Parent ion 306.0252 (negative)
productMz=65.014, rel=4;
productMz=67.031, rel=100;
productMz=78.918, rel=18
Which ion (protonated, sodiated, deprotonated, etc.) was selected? [M-H]-
Which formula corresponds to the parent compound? C13H14BrN3O
For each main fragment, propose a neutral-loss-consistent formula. 78.918 Br-, 67.031 C3H3N2-, 65.014 C3HN2-
Hallmark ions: 78.918 = bromide
Index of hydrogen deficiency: 8
What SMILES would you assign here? c1c(NC(=O)CCn2cccn2)ccc(Br)c1C
Which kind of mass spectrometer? Bruker timsTOF Pro 2
Energy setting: 60 eV
CCS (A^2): 165.2
